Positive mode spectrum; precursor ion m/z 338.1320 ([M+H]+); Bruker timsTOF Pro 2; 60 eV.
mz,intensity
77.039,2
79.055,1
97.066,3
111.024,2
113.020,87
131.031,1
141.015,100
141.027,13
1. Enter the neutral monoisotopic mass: 337.1238
2. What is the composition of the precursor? C16H18F2N3O3+
3. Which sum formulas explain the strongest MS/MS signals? 141.015 C7H3F2O+, 113.020 C6H3F2+, 97.066 C6H9O+
4. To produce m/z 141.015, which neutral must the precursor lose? C9H15N3O2
5. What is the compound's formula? C16H17F2N3O3
6. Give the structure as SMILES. C1COCCC1C(NC(=O)c1cc(F)ccc1F)c1nc(C)no1
